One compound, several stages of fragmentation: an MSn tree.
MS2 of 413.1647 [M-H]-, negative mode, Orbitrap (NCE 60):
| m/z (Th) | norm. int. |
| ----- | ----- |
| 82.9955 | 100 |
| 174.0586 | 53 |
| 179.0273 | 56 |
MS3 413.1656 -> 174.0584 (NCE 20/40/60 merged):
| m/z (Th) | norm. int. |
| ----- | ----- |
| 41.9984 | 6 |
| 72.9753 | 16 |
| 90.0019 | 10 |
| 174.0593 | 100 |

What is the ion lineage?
C21H25N4O3S- -(C14H13N3O)-> C7H12NO2S-
- Identify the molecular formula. C21H26N4O3S
- Identify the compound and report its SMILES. O=C(CSc1nc(=O)n(Cc2ccncc2)c2c1CCCC2)NCC1CCCO1
